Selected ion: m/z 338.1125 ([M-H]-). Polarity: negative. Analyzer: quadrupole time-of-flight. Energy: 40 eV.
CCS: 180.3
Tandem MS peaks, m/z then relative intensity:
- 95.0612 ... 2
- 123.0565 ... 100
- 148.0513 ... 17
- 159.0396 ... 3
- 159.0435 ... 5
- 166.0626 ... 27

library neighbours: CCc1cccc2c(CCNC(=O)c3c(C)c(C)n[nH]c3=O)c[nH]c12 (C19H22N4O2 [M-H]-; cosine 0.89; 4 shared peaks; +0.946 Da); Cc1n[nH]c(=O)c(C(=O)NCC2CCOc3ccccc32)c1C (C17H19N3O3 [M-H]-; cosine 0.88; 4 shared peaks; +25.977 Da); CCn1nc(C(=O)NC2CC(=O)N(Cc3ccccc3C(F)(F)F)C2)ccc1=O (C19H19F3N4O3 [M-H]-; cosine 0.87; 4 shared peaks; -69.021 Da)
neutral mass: 339.1195
candidate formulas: C7H18F4N7O2P (+0.6 ppm), C16H16F3N3O2 (+0.9 ppm), C8H21ClF3N7S (-6.5 ppm); 65 CHNOPSFCl formulas within 10 ppm
formula: C16H16F3N3O2
precursor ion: C16H15F3N3O2-
smiles: C(=O)(NCCc1ccc(C(F)(F)F)cc1)c1c(C)c(C)n[nH]c1=O
